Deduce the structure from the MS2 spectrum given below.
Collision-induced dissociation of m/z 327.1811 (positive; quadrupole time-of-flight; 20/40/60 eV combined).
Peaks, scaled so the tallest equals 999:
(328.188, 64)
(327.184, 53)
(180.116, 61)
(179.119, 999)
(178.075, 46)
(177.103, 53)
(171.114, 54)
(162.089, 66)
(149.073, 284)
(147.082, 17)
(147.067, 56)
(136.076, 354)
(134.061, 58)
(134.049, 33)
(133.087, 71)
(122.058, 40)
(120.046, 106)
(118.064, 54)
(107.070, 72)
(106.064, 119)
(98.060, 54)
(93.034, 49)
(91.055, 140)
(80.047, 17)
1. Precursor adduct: [M+H]+
2. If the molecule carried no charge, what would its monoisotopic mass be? 326.1743
3. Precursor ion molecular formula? C18H23N4O2+
4. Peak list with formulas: 179.119 C10H15N2O+; 149.073 C8H9N2O+; 136.076 C8H10NO+; 134.061 C8H8NO+; 120.046 C7H6NO+; 106.064 C7H8N+; 98.060 C5H8NO+; 91.055 C7H7+
5. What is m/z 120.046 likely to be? C7H6NO+
6. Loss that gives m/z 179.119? C8H8N2O
7. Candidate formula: C18H22N4O2
8. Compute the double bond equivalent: 10
9. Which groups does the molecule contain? phenol; aniline nitrogen; urea; benzene ring; pyridine; piperazine
10. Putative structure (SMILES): CC(NC(=O)N1CCN(c2cccc(O)c2)CC1)c1cccnc1
